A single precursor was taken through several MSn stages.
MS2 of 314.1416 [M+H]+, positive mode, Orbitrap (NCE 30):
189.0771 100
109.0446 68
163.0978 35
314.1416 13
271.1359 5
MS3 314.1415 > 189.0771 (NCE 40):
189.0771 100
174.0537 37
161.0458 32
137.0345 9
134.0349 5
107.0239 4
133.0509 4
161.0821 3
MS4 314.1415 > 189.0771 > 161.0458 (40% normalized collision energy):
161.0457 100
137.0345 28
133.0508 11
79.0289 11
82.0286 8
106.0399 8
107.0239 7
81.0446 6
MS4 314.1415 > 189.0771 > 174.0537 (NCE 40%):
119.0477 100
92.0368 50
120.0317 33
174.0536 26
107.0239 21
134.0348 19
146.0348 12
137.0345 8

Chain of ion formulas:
C16H17FN5O+ -(C7H8FN)-> C9H9N4O+ -(C2H4)-> C7H5N4O+
C16H17FN5O+ -(C7H8FN)-> C9H9N4O+ -(CH3)-> C8H6N4O+
Formula: C16H16FN5O
Smiles: c1cc(F)ccc1CNC(=O)Nc1cccn2nc(CC)nc12
Name: 3-{2-ETHYL-[1,2,4]TRIAZOLO[1,5-A]PYRIDIN-8-YL}-1-[(4-FLUOROPHENYL)METHYL]UREA
